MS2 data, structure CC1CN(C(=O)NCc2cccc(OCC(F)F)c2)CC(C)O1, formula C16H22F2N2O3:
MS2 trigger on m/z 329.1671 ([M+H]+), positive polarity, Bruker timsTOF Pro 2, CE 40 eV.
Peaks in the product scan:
{79.056 (22), 81.071 (29), 91.055 (33), 98.098 (1000), 116.108 (467), 171.063 (700)}
Ion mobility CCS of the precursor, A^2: 179.2
